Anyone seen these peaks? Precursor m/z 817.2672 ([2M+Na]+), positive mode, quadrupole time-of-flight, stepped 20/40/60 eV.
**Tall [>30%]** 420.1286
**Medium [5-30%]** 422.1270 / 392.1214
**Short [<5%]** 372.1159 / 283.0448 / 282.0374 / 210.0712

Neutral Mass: 397.1384
Formula: C17H21F2N5O2S
Smiles: CN(Cc1ccc(OC(F)F)cc1)C(=O)CSc1nnnn1C1CCCC1
